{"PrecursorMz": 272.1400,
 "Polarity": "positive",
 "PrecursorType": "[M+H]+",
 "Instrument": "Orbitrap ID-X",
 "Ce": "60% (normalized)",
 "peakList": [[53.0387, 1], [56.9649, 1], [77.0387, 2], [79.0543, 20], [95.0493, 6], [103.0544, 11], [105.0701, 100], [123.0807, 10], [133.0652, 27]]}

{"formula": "C15H17N3O2", "smiles": "Cc1cccc(C(=O)NCc2noc(C3CC3)n2)c1C"}
